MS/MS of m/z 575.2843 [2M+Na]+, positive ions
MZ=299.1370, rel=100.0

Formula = C15H20N2O3
Precursor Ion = C30H40N4NaO6+
Fragments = 299.1370 C15H20N2NaO3+
Instrument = Bruker timsTOF Pro 2
Collision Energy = 20 eV
Ccs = 208.3
